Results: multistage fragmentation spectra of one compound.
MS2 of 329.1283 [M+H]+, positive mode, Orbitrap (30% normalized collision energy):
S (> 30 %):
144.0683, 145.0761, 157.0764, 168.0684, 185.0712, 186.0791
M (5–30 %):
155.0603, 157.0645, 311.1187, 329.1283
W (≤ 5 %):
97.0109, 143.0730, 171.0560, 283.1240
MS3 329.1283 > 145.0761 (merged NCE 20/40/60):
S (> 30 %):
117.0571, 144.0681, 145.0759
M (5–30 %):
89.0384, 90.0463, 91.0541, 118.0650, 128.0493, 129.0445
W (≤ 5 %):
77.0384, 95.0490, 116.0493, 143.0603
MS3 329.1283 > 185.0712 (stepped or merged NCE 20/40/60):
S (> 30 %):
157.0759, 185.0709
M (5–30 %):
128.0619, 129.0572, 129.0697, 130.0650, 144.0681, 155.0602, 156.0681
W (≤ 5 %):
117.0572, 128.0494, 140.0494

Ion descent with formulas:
C21H17N2O2+ -(C12H8O2)-> C9H9N2+
C21H17N2O2+ -(C10H8O)-> C11H9N2O+
FORMULA: C21H16N2O2
SMILES: O=C(COc1cccc2ccccc12)Nc1cccc2cccnc12
